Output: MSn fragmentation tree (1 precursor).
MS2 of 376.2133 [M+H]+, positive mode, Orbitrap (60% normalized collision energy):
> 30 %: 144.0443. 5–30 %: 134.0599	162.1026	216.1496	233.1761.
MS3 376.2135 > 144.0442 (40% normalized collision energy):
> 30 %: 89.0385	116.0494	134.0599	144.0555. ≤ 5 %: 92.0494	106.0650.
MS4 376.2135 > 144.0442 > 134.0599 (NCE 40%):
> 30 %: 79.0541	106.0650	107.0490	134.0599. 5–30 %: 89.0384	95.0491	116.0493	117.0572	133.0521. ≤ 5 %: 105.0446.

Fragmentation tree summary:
C22H26N5O+ -(C13H20N4)-> C9H6NO+
FORMULA	C22H25N5O
SMILES	O=C(NC1CCN(c2cc3c(nn2)CCCC3)CC1)c1cccc2[nH]ccc12
NAME	N-(1-(5,6,7,8-tetrahydrocinnolin-3-yl)piperidin-4-yl)-1H-indole-4-carboxamide
